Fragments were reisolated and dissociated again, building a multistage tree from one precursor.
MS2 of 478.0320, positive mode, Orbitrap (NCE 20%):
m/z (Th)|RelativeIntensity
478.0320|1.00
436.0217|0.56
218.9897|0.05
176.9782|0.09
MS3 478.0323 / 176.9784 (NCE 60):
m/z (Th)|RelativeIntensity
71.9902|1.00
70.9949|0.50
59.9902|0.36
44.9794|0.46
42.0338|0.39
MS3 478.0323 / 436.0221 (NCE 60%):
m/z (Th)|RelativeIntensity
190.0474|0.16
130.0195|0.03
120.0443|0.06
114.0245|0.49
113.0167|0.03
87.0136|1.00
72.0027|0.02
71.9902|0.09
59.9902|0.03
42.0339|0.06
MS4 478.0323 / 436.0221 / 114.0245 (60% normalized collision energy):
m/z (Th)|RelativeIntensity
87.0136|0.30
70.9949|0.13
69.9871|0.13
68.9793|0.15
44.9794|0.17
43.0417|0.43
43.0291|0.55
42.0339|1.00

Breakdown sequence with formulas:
C15H14F6N3O4S2+, minus C11H9F6NO2 gives C4H5N2O2S2+
C15H14F6N3O4S2+, minus C2H2O gives C13H12F6N3O3S2+, minus C9H6F6NO3S gives C4H6N2S+
adduct: [M+H]+
formula: C15H13F6N3O4S2
class: Benzenoids > Benzene and substituted derivatives > Sulfanilides
smiles: CC(=O)Nc1nc(C)c(S(=O)(=O)Nc2ccc(C(O)(C(F)(F)F)C(F)(F)F)cc2)s1
